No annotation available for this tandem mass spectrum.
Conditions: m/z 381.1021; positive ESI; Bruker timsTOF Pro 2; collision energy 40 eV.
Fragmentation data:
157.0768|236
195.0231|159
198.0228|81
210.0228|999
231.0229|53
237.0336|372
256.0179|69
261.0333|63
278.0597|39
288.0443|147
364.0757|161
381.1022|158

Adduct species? [M+H]+
Provide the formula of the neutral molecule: C19H16N4O3S
Any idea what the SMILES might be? c1cccc(-n2cc(Cc3nc4sc(C(=O)OC)c(C)c4c(=O)[nH]3)cn2)c1
